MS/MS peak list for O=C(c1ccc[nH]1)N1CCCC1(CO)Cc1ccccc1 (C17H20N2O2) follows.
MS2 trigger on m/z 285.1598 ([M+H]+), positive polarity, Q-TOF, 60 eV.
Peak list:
major [above 30% of base peak]: 91.0550 [C7H7+]; 94.0295 [C5H4NO+]
moderate [5-30%]: 115.0548 [C9H7+]; 128.0626 [C10H8+]; 129.0703 [C10H9+]
minor [below 5%]: 66.0344 [C4H4N+]; 82.0660 [C5H8N+]; 117.0684 [C9H9+]; 127.0545 [C10H7+]; 131.0860 [C10H11+]; 141.0711 [C11H9+]; 142.0781 [C11H10+]
